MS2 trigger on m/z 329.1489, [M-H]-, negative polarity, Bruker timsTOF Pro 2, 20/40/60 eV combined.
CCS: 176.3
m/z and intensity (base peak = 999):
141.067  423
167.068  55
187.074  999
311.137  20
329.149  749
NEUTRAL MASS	330.1555
CANDIDATE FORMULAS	C16H21F3N2O2 (+2.0 ppm), C12H23N6O3P (-2.3 ppm), C10H23FN4O7 (+3.3 ppm), C11H22N8O2S (-7.5 ppm), C14H29F2O2PS (-9.7 ppm); 44 CHNOPSFCl formulas within 10 ppm
FORMULA	C16H21F3N2O2
PRECURSOR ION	C16H20F3N2O2-
SMILES	CC(C)(C(=O)NCC(C)(C)C(N)=O)c1cccc(C(F)(F)F)c1
